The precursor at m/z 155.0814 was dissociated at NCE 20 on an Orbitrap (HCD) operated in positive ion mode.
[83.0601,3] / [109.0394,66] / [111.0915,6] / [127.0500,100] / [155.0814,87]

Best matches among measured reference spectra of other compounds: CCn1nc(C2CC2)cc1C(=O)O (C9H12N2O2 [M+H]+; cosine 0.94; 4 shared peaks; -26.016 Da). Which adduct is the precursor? [M+H]+. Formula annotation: C7H10N2O2. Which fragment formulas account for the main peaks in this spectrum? 127.0500 C5H7N2O2+, 111.0915 C6H11N2+, 109.0394 C5H5N2O+. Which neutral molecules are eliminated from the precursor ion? C2H4 (ethylene) to 127.0500; CO2 (carbon dioxide) to 111.0915. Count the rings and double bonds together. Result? 4. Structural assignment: CCn1nc(C)cc1C(=O)O.
